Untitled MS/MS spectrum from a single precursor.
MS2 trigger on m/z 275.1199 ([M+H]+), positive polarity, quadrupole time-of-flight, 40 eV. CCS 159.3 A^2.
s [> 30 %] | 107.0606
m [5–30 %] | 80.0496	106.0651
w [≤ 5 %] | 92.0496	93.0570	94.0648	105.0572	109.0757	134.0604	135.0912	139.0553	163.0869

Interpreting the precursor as [M+H]+ gives M = 275.1199 - 1.0073, i.e. 274.1126 Da.
Accurate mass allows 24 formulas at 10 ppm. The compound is C15H15FN2O2 (+3.2 ppm, 9 rings plus double bonds).
Top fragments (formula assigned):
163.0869 C9H11N2O+, loss of C6H5FO
107.0606 C6H7N2+, loss of C9H9FO2
93.0570 C6H7N+, loss of C9H9FNO2
92.0496 C6H6N+, loss of C9H10FNO2
80.0496 C5H6N+, loss of C10H10FNO2
Note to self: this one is CC(Oc1cccc(F)c1)C(=O)NCc1cccnc1, C15H15FN2O2.
Caveat: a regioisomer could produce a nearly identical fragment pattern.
